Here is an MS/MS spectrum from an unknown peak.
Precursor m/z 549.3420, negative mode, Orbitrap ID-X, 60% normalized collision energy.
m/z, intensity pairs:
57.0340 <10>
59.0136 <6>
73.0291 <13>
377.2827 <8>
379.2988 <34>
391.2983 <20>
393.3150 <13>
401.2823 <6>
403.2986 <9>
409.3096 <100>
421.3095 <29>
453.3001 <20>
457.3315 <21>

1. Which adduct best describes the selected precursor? [M+HCOO]-
2. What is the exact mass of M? 504.3451
3. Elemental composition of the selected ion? C31H49O8-
4. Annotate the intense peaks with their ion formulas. 421.3095 C29H41O2-; 409.3096 C28H41O2-; 379.2988 C27H39O-
5. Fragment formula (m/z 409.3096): C28H41O2-
6. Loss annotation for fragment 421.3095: C2H8O6
7. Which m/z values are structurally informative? 59.0136 = acetate or sugar cross-ring ion
8. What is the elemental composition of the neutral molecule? C30H48O6
9. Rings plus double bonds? 7
10. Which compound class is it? Lipids and lipid-like molecules > Prenol lipids > Triterpenoids
11. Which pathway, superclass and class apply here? Terpenoids > Triterpenoids
12. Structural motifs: carboxylic acid, alcohol
13. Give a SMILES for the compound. CC1(C)CCC2(C(=O)O)CCC3(C)C(=CCC4C5(C)CC(O)C(O)C(C)(CO)C5CCC43C)C2C1O
14. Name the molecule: arjungenin
